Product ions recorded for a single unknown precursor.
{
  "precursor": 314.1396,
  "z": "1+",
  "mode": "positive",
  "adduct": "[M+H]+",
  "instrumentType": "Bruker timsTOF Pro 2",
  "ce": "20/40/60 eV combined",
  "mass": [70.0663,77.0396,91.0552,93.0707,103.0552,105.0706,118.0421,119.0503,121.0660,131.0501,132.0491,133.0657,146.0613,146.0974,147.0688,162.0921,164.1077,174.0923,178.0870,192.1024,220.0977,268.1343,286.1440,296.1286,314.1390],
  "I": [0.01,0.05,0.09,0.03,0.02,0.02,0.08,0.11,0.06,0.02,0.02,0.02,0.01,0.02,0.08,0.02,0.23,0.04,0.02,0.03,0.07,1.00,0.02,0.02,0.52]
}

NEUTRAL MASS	313.1314
PRECURSOR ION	C18H20NO4+
NEUTRAL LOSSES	CH2O2 (formic acid (or H2O + CO)) to 268.1343
DIAGNOSTIC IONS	91.0552 = benzyl/tropylium, 77.0396 = phenyl
FORMULA	C18H19NO4
GROUPS	carboxylic acid; tertiary amine; benzene ring
SMILES	O=C(O)C1c2ccccc2OCCN1CCOc1ccccc1
NAME	4-(2-phenoxyethyl)-2,3,4,5-tetrahydro-1,4-benzoxazepine-5-carboxylic acid
